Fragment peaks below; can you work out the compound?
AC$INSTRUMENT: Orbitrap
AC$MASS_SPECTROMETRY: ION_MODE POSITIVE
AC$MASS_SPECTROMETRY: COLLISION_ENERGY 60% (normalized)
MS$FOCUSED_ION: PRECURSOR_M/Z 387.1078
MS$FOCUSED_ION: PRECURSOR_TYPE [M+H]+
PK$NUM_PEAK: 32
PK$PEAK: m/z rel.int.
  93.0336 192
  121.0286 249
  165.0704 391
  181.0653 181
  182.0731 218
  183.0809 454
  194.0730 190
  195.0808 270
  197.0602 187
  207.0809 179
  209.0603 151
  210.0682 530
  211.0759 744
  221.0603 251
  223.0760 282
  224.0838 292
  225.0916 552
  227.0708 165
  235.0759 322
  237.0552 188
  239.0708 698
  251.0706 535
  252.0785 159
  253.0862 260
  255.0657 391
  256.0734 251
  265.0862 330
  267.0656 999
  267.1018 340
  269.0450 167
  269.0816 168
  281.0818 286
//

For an [M+H]+ ion, the uncharged species has mass 387.1078 - 1.0073 = 386.1005 Da.
Mass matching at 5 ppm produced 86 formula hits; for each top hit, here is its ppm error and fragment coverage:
C15H15N8O3P +0.1 ppm, 96%
C13H18N6O6S -0.9 ppm, 100%
C20H18O8 +0.9 ppm, 100%
C11H12F2N10O4 -1.5 ppm, 98%
Tied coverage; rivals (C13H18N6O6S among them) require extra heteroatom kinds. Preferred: C20H18O8, +0.9 ppm, RDBE 12.
Formulas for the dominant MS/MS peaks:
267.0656 C16H11O4+, loss of C4H8O4
251.0706 C16H11O3+, loss of C4H8O5
239.0708 C15H11O3+, loss of C5H8O5
225.0916 C15H13O2+, loss of C5H6O6
211.0759 C14H11O2+, loss of C6H8O6
210.0682 C14H10O2+, loss of C6H9O6
183.0809 C13H11O+, loss of C7H8O7
What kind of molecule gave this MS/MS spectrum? Benzenoids > Benzene and substituted derivatives > Biphenyls and derivatives
Pretty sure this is COc1c(C2=CC(=O)CC(OC)C(=O)O2)cc(O)c(-c2ccc(O)cc2)c1O - formula checks out as C20H18O8.
